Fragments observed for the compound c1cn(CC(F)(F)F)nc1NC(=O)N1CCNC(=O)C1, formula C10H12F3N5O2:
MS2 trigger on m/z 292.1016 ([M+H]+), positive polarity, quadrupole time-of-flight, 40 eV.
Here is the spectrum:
Dominant (above 30% of base peak) at m/z 99.056 [C4H7N2O+] 172.032 192.039 [C6H5F3N3O+].
Intermediate (5-30%) at m/z 73.077 [C3H9N2+] 101.071 [C4H9N2O+] 122.036 166.060 235.080 [C8H10F3N4O+].
Minor (below 5%) at m/z 72.045 [C3H6NO+] 163.085 178.059 246.097 [C9H11F3N5+].
Collision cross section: 163.5
